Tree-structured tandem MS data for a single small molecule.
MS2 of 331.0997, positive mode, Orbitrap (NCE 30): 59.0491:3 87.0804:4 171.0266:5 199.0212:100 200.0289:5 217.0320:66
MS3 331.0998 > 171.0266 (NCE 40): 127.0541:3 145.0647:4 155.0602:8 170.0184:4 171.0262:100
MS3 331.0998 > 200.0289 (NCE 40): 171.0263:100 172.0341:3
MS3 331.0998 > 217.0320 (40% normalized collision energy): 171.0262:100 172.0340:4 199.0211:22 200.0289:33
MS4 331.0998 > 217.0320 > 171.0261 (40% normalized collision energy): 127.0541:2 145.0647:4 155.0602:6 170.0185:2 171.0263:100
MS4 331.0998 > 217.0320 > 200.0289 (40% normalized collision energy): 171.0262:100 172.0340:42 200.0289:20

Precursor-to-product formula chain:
C18H19O4S+ -(C7H12O4)-> C11H7S+
C18H19O4S+ -(C6H11O3)-> C12H8OS+
C18H19O4S+ -(C6H10O2)-> C12H9O2S+ -(CH2O2)-> C11H7S+
C18H19O4S+ -(C6H10O2)-> C12H9O2S+ -(HO)-> C12H8OS+
- Name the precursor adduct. [M+H]+
- Which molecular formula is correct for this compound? C18H18O4S
- Best-matching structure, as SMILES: [O-][s+]1c2ccccc2c2cccc(OC(C)(C)C(=O)OCC)c21
